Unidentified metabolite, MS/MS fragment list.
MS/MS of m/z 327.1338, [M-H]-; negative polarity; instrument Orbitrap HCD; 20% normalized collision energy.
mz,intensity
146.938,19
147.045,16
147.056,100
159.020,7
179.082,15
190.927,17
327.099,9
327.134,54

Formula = C18H20N2O4
Smiles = COc1ccc(CC(=O)NN=Cc2cccc(OC)c2OC)cc1
Name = N'-(2,3-dimethoxybenzylidene)-2-(4-methoxyphenyl)acetohydrazide
